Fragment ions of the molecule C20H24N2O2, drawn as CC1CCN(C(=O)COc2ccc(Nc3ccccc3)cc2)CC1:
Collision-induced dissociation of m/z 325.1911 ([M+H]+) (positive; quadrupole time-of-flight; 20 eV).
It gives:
325.192	57% [C20H25N2O2+]
226.087	8% [C14H12NO2+]
198.092	27% [C13H12NO+]
185.084	100% [C12H11NO+]
184.076	48% [C12H10NO+]
142.123	23% [C8H16NO+]
126.091	2% [C7H12NO+]
100.112	59% [C6H14N+]
CCS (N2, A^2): 190.0
